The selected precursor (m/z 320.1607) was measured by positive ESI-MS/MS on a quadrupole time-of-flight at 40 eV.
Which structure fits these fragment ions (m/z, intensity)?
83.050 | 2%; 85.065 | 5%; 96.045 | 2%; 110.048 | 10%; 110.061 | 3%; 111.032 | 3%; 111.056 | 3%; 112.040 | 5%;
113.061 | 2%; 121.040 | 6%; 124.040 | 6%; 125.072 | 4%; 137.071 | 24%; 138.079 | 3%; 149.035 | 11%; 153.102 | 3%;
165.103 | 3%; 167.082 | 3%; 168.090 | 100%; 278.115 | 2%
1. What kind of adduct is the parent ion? [M+H]+
2. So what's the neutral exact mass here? 319.1532
3. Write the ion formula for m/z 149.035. C7H5N2O2+
4. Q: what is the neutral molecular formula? C16H21N3O4
5. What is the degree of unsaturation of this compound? 8
6. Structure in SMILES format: CC(C)Oc1ncccc1OCc1nnc(C2CCCOC2)o1
